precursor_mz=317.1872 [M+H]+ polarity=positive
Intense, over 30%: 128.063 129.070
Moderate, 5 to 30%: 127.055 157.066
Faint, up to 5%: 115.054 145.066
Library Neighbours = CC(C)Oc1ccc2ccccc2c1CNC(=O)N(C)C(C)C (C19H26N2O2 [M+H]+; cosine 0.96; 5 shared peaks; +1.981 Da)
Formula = C18H24N2O3
Fragments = 129.070 C10H9+; 128.063 C10H8+; 127.055 C10H7+
Smiles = CC(O)CNC(=O)NCc1c(OC(C)C)ccc2ccccc12
Name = 3-[(2R)-2-hydroxypropyl]-1-{[2-(propan-2-yloxy)naphthalen-1-yl]methyl}urea
Instrument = Bruker timsTOF Pro 2
Collision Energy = 60 eV
Ccs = 175.1
